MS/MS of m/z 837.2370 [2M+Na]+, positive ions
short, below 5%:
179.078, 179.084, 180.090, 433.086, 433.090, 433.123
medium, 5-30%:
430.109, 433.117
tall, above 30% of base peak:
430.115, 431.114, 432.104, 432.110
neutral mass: 407.1224
formula: C17H21ClF3N3O3
rdbe: 7
smiles: C1COCCN1C(=O)CN(C)C(C)C(=O)Nc1ccc(Cl)c(C(F)(F)F)c1
instrument: Bruker timsTOF Pro 2
collision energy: 60 eV
